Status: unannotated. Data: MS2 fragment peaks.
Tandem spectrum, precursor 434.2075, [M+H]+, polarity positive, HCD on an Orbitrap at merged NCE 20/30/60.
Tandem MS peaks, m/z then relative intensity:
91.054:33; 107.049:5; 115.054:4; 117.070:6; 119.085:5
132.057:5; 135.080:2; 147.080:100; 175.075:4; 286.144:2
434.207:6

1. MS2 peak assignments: 175.075 C11H11O2+, 147.080 C10H11O+, 119.085 C9H11+, 117.070 C9H9+, 115.054 C9H7+, 107.049 C7H7O+, 91.054 C7H7+
2. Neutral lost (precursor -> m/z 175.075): C14H17N3O2
3. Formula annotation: C25H27N3O4
4. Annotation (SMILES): COc1ccc(C2(C(=O)N3CCCC(c4noc(-c5cccc(OC)c5)n4)C3)CC2)cc1
5. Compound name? 3-[5-(3-METHOXYPHENYL)-1,2,4-OXADIAZOL-3-YL]-1-[1-(4-METHOXYPHENYL)CYCLOPROPANECARBONYL]PIPERIDINE
